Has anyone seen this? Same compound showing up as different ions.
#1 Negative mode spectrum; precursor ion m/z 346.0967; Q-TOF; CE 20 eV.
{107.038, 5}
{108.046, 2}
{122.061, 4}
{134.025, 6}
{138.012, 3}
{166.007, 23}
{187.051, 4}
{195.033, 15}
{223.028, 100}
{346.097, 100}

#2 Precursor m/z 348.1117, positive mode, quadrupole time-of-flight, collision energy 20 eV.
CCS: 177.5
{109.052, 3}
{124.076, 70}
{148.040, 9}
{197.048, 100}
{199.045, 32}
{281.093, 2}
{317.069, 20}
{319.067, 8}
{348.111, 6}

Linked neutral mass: 347.1040 from 346.0967 as [M-H]-, 347.1044 from 348.1117 as [M+H]+
Determine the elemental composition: C17H18ClN3O3. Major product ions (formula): from the [M+H]+ precursor, 317.069 C16H14ClN2O3+, 197.048 C9H10ClN2O+, 148.040 C8H6NO2+, 124.076 C7H10NO+. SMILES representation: CNC(=O)c1ccc(Cl)c(NCC(=O)Nc2ccccc2OC)c1.
